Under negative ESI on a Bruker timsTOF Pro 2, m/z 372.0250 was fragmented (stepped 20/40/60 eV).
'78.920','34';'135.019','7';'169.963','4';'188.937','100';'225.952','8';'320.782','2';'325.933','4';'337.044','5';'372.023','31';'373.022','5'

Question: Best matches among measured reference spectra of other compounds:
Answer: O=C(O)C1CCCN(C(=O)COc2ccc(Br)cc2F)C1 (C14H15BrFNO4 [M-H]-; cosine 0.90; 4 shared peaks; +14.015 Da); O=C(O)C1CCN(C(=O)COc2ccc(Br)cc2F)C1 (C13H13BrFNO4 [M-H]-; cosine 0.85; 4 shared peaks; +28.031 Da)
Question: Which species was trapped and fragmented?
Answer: [M-H]-
Question: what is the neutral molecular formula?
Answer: C15H17BrFNO4
Question: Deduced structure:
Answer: O=C(COc1ccc(Br)cc1F)NC1CCC(C(=O)O)CC1
